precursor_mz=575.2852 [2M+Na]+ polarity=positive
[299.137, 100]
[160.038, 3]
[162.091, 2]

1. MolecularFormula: C15H20N2O3
2. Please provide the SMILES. Cc1cccc(C(=O)N2CCCCC2CCC(=O)O)n1
3. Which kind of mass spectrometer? Bruker timsTOF Pro 2
4. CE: 20/40/60 eV combined
5. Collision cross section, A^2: 231.8
